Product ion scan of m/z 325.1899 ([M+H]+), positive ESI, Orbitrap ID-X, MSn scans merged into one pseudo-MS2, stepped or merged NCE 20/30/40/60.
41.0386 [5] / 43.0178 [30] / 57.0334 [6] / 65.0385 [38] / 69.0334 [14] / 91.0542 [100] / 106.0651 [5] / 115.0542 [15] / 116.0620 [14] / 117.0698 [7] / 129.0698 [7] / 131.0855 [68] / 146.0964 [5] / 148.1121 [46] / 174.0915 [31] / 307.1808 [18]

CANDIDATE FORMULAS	C15H25ClN6 (-0.9 ppm), C13H29FN4S2 (+2.6 ppm), C20H24N2O2 (-3.6 ppm); 14 CHNOPSFCl formulas within 5 ppm
FORMULA	C20H24N2O2
FRAGMENTS	148.1121 C10H14N+, 131.0855 C10H11+, 91.0542 C7H7+
DIAGNOSTIC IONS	91.0542 = benzyl/tropylium
RDBE	10
SMILES	CC(O)c1ccc(CNC(=O)N2CCC(c3ccccc3)C2)cc1
